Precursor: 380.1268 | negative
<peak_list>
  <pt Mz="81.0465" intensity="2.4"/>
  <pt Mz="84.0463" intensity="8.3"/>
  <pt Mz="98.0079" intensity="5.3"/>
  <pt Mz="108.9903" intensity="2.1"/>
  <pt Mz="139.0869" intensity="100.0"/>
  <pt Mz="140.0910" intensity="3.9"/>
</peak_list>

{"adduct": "[M+HCOO]-", "neutral_mass": "335.1279", "formula": "C14H20F3N3OS", "groups": "amide; tertiary amine; piperidine; thiazole; trifluoromethyl", "name": "3,3,3-trifluoro-N-{3-methyl-1-[(2-methyl-1,3-thiazol-5-yl)methyl]piperidin-4-yl}propanamide", "smiles": "Cc1ncc(CN2CCC(NC(=O)CC(F)(F)F)C(C)C2)s1", "instrument": "Bruker timsTOF Pro 2", "collision_energy": "60 eV", "ccs": "187.4"}
